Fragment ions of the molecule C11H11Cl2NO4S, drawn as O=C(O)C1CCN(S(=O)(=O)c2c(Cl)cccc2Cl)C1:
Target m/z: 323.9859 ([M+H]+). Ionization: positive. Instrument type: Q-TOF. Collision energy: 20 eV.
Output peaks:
S, above 30% of base peak | 208.923	226.019	277.981	305.976
M, 5-30% | 87.032	115.063	160.007	323.986
CCS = 157.9
